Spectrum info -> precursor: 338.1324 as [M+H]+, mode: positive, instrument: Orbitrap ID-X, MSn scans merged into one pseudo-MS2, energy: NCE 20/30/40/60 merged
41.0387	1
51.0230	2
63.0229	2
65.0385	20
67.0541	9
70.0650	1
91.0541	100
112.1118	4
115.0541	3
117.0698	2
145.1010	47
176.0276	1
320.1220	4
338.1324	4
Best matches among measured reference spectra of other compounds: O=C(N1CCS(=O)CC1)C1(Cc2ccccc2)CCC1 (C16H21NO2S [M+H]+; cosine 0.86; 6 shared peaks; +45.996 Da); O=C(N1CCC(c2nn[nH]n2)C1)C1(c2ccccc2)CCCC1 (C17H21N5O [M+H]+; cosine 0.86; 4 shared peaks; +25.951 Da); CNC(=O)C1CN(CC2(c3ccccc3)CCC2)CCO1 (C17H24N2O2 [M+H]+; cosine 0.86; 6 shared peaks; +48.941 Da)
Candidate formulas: C11H21ClFN7S (-0.1 ppm), C19H19N3OS (+0.7 ppm), C9H20FN9S2 (-4.7 ppm); 30 CHNOPSFCl formulas within 5 ppm
Neutral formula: C19H19N3OS
Identify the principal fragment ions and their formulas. 320.1220 C19H18N3S+; 145.1010 C11H13+; 91.0541 C7H7+; 67.0541 C5H7+; 65.0385 C5H5+
Canonical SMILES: Cc1ccc2nsnc2c1NC(=O)C1(c2ccccc2)CCCC1
